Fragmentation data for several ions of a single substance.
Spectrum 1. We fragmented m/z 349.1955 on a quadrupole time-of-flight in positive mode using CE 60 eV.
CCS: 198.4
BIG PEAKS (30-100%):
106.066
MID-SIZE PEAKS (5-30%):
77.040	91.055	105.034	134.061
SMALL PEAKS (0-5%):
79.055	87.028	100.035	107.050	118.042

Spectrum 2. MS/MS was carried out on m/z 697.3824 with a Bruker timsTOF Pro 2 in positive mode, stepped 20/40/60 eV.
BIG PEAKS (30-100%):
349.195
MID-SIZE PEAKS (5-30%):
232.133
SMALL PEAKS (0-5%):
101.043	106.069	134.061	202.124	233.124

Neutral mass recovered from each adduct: 348.1882 from 349.1955 as [M+H]+, 348.1876 from 697.3824 as [2M+H]+.
Molecular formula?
C19H28N2O2S
What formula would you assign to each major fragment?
from the [2M+H]+ precursor, 349.195 C19H29N2O2S+, 232.133 C14H18NO2+
Output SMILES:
O=C(NCC1CCCS1)c1ccc(CN2CCC(CO)CC2)cc1
